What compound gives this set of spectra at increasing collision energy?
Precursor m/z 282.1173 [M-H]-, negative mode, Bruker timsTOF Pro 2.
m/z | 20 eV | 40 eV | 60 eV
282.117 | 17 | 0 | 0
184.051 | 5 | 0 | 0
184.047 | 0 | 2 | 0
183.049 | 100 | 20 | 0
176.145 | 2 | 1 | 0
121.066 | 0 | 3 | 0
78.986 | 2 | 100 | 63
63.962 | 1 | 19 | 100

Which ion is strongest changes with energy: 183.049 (C9H11O2S-) at the low end, 63.962 (O2S-) at the high end.
FRAGMENTS	183.049 C9H11O2S-; 78.986 CH3O2S-; 63.962 O2S-
FORMULA	C14H21NO3S
NAME	2-(3,4-dimethylbenzenesulfonyl)-N-(2-methylpropyl)acetamide
SMILES	Cc1ccc(S(=O)(=O)CC(=O)NCC(C)C)cc1C
